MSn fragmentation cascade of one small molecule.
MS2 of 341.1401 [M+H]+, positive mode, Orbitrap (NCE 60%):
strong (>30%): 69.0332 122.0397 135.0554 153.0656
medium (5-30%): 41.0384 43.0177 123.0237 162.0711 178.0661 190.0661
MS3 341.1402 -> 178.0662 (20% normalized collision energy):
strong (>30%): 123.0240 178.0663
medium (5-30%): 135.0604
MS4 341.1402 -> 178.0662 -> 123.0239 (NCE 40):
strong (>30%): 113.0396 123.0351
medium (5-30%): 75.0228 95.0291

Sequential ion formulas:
C18H18FN4O2+ -(C8H9N3O)-> C10H9FNO+
Question: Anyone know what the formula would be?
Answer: C18H17FN4O2
Question: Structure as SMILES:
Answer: O=C(NCCc1coc(-c2ccc(F)cc2)n1)c1n[nH]c2c1CCC2
